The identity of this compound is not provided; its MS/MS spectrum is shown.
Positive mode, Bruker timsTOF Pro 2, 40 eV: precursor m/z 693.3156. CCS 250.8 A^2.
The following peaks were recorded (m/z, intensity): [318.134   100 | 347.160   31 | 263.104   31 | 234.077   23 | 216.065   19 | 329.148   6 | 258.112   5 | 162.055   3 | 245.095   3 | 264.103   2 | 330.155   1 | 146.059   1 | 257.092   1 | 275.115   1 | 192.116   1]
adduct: [2M+H]+
formula: C18H22N2O5
groups: carboxylic acid; amide; lactam; benzene ring
smiles: O=C(O)CCN(C(=O)C1CNC(=O)c2ccccc21)C1CCOCC1
